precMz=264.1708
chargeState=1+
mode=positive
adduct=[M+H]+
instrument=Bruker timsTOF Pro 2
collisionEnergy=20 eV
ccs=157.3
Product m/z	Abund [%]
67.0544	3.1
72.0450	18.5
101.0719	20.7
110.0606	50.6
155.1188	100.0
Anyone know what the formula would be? C14H21N3O2. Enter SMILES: c1cc(C)cnc1OC1CCN(C(=O)N(C)C)CC1.
